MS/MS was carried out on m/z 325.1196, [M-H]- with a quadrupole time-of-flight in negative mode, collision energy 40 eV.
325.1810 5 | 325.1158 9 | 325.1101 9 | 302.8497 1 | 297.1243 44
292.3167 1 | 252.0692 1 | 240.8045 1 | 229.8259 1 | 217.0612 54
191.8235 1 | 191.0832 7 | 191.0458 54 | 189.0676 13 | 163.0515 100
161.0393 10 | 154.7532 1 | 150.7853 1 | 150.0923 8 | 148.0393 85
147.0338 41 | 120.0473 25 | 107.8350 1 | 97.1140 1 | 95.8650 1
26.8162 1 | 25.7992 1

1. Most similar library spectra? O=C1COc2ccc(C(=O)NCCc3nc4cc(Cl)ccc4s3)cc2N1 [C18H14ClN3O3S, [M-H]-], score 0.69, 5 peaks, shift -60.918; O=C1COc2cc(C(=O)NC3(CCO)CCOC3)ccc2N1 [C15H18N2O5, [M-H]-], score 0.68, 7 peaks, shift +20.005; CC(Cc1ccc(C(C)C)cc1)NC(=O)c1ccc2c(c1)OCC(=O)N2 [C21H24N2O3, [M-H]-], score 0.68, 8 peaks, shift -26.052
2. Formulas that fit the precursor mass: C18H18N2O4 (+0.7 ppm), C21H17F3 (-4.2 ppm), C12H27N2O2PS2 (+5.3 ppm), C9H17F3N8S (+6.1 ppm); 57 CHNOPSFCl formulas within 10 ppm
3. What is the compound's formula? C18H18N2O4
4. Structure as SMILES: CC(Cc1ccc(O)cc1)NC(=O)c1ccc2c(c1)OCC(=O)N2
